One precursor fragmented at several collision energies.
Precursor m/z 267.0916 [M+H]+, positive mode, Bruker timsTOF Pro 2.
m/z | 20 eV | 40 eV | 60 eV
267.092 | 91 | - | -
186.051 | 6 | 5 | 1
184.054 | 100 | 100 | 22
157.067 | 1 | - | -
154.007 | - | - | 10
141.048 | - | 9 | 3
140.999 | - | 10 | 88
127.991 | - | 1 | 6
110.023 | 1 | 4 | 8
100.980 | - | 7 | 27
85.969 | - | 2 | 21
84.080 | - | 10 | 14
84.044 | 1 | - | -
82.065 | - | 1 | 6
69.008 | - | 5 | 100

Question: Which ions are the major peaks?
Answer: 184.054 C7H10N3OS+
Question: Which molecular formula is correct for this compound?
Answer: C11H14N4O2S
Question: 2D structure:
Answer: CCCCc1nnc(NC(=O)c2cc(C)on2)s1
Question: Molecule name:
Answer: N-(5-butyl-1,3,4-thiadiazol-2-yl)-5-methyl-1,2-oxazole-3-carboxamide
